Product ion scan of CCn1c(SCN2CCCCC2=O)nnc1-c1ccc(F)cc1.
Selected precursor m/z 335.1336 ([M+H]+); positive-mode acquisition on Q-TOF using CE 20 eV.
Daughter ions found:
m/z 84.0808 ... 17 "C5H10N+"; 112.0760 ... 100 "C6H10NO+"; 149.0514 ... 2; 153.1031 ... 2; 236.0655 ... 14 "C11H11FN3S+"; 335.1336 ... 10 "C16H20FN4OS+".
